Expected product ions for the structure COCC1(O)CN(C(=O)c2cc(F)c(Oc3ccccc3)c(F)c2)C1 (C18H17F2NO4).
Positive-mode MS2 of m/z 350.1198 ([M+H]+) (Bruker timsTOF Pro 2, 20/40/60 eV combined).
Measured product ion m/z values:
77.040 10
151.036 9
157.011 12 C7H3F2O2+
157.046 7
177.052 22 C11H7F2+
205.047 18 C12H7F2O+
233.042 100 C13H7F2O2+
350.120 40 C18H18F2NO4+
Collision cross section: 265.9
